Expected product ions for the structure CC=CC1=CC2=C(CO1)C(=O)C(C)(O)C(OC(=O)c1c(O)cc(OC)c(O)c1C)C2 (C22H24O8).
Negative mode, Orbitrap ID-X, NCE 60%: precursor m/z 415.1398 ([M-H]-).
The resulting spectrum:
mass rel_int label
121.0659 0.140 C8H9O-
123.0451 1.000 C7H7O2-
137.0244 0.213 C7H5O3-
138.0322 0.764 C7H6O3-
149.0608 0.149 C9H9O2-
151.0401 0.781 C8H7O3-
175.0762 0.233 C11H11O2-
182.0219 0.264 C8H6O5-
